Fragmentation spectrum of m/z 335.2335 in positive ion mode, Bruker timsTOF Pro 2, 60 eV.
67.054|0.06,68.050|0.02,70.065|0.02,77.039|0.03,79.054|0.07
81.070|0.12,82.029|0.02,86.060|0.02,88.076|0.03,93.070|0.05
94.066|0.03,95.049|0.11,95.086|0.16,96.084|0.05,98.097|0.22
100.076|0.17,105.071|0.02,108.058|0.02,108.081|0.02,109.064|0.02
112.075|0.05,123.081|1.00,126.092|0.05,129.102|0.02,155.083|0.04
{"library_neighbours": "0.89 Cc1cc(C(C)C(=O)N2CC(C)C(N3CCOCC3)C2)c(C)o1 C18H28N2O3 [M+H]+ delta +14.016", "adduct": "[M+H]+", "formula": "C19H30N2O3", "fragments": "123.081 C8H11O+, 100.076 C5H10NO+, 98.097 C6H12N+", "diagnostic_ions": "100.076 = methylene-morpholinium", "groups": "amide; tertiary amine; morpholine; pyrrolidine; furan", "smiles": "O1CCN(C2CN(C(=O)C(C)c3cc(C)oc3C)CC2CC)CC1", "name": "2-(2,5-dimethylfuran-3-yl)-1-[3-ethyl-4-(morpholin-4-yl)pyrrolidin-1-yl]propan-1-one"}
